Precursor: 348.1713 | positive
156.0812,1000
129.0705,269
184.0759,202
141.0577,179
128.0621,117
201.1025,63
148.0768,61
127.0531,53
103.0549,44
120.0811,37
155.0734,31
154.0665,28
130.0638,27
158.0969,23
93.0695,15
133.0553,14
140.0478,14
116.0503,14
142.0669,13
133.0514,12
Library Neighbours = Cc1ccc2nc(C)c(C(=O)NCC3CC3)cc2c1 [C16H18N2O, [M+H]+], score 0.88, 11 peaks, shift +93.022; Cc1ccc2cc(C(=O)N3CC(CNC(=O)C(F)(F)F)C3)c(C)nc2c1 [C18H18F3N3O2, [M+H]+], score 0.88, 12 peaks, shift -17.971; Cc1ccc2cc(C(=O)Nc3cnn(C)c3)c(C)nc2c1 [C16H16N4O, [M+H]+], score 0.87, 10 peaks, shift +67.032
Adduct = [M+H]+
Formula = C21H21N3O2
Name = 2,7-dimethyl-N-(2-oxo-1,2,5,6,7,8-hexahydroquinolin-5-yl)quinoline-3-carboxamide
Smiles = Cc1ccc2cc(C(=O)NC3CCCc4[nH]c(=O)ccc43)c(C)nc2c1
Instrument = Bruker timsTOF Pro 2
Collision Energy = 60 eV
Ccs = 192.3
